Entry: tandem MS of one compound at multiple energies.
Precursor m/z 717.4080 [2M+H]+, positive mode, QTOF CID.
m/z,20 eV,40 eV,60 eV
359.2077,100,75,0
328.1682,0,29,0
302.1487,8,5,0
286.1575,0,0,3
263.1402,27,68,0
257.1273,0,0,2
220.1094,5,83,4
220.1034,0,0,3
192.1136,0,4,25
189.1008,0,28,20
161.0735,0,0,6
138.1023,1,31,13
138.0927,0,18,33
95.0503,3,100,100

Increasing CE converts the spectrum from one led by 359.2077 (C19H27N4O3+) to one led by 95.0503 (C6H7O+).
Question: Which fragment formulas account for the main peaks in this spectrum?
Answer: 359.2077 C19H27N4O3+; 263.1402 C14H19N2O3+; 220.1094 C11H14N3O2+; 192.1136 C10H14N3O+; 138.1023 C7H12N3+; 138.0927 C8H12NO+; 95.0503 C6H7O+
Question: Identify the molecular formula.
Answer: C19H26N4O3
Question: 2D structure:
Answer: CCN(Cc1occc1C)C(=O)C1CC(=O)N(C)C1c1cnn(C)c1C
